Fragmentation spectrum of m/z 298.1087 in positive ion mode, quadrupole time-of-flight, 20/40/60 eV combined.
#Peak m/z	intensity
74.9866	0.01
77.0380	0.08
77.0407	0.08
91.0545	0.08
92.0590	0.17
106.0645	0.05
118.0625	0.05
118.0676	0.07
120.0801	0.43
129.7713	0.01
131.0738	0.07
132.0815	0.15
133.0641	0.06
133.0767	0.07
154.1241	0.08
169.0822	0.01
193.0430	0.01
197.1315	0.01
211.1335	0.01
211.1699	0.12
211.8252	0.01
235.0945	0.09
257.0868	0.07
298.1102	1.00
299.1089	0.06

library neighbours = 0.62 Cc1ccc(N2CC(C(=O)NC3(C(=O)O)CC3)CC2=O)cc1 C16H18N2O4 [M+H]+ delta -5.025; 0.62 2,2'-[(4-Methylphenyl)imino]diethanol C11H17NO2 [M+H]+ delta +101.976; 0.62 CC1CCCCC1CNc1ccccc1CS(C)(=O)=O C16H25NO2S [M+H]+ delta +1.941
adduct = [M+Na]+
candidate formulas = C12H21NO4S (+1.3 ppm), C11H19FN3O2P (-1.5 ppm), C8H20F2N3O3P (-5.7 ppm), C12H18FNO5 (+9.4 ppm); 17 CHNOPSFCl formulas within 10 ppm
formula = C12H21NO4S
fragments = 154.1241 C9H16NO+; 120.0801 C8H10N+; 118.0676 C5H12NS+; 91.0545 C7H7+; 77.0380 C6H5+
rdbe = 3
name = N-{3-methoxyspiro[3.3]heptan-1-yl}-N-methyloxetane-3-sulfonamide
smiles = COC1CC(N(C)S(=O)(=O)C2COC2)C12CCC2
